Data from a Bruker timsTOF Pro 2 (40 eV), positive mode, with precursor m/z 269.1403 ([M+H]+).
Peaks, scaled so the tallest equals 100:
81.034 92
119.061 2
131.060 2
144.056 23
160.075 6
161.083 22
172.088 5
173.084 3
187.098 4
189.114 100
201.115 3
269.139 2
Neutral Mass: 268.1324
Precursor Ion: C15H17N4O+
Fragments: 189.114 C10H13N4+; 144.056 C8H6N3+; 81.034 C5H5O+
Formula: C15H16N4O
Rdbe: 10
Groups: aniline nitrogen, benzene ring, furan, pyrimidine
Smiles: CCNc1nc(NCc2ccco2)c2ccccc2n1
